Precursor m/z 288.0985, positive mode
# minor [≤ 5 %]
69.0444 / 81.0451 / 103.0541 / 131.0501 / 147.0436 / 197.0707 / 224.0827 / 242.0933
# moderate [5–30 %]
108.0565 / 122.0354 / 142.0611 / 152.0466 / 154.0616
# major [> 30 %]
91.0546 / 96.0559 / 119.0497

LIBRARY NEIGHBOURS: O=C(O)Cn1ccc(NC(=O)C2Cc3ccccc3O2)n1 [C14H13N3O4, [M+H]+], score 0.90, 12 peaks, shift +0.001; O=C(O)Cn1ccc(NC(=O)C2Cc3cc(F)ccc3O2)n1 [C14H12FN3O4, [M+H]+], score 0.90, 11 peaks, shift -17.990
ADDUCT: [M+H]+
FORMULA: C14H13N3O4
FRAGMENTS: 119.0497 C8H7O+; 96.0559 C4H6N3+; 91.0546 C7H7+
DIAGNOSTIC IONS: 91.0546 = benzyl/tropylium
SMILES: O=C(O)Cn1ccc(NC(=O)C2COc3ccccc32)n1
INSTRUMENT: Bruker timsTOF Pro 2
COLLISION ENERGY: 40 eV
CCS: 166.7
